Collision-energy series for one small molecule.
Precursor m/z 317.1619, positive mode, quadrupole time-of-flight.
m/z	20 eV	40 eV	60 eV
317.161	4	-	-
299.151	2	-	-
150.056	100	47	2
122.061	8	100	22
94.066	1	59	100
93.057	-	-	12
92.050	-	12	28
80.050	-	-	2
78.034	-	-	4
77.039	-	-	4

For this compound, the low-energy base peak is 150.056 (C8H8NO2+) and the high-energy base peak is 94.066 (C6H8N+).
Adduct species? [M+H]+. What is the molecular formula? C16H20N4O3. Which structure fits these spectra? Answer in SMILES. Cc1ccn(CC(=O)NC2CCOC2c2ccnn2C)c(=O)c1.
